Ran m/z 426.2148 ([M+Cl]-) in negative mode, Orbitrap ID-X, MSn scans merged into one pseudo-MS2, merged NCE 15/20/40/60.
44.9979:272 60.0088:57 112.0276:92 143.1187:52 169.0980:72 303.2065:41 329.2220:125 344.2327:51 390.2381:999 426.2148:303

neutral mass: 391.2471
candidate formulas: C20H36F2NO2P (+0.6 ppm), C24H35ClFN (+3.0 ppm), C21H33N3O4 (-4.4 ppm); 17 CHNOPSFCl formulas within 5 ppm
formula: C21H33N3O4
fragments: 390.2381 C21H32N3O4-, 329.2220 C20H29N2O2-, 169.0980 C8H13N2O2-, 60.0088 CH2NO2-, 44.9979 CHO2-
class: Hybrid peptides
smiles: CNC(=O)C(NC(=O)C(CCCc1ccccc1)C(C)N(O)C=O)C(C)(C)C
